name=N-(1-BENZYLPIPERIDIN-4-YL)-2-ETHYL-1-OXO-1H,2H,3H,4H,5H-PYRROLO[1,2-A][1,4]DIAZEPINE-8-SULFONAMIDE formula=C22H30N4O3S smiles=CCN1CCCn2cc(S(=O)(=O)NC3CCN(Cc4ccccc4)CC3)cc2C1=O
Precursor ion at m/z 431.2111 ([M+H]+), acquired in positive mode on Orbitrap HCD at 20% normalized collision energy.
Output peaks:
'431.2101': 100 <C22H31N4O3S+>; '174.1276': 19 <C12H16N+>
